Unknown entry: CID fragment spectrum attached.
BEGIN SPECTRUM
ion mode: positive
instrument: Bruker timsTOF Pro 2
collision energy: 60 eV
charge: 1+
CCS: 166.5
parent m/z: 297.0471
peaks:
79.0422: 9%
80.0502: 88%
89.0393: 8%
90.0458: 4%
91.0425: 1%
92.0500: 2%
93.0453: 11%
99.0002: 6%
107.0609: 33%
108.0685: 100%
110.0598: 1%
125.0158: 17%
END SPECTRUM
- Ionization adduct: [M+H]+
- Top-ranked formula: C13H13ClN2O2S
- Give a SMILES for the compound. Cc1cnccc1NS(=O)(=O)c1ccc(Cl)cc1C
